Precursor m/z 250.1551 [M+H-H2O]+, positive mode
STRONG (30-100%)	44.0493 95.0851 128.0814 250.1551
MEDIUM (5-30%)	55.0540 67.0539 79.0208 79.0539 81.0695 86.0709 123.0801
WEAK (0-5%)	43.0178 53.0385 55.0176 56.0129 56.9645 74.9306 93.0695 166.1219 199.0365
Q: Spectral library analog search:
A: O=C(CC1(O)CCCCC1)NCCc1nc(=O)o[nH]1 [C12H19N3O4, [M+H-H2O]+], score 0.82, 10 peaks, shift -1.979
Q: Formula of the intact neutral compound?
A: C13H21N3O3
Q: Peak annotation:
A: 128.0814 C5H10N3O+; 95.0851 C7H11+; 44.0493 C2H6N+
Q: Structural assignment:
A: C1CCCC(O)C1CC(=O)N(C)Cc1noc(C)n1
Q: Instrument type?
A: Orbitrap ID-X
Q: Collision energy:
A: stepped or merged NCE 20/30/60
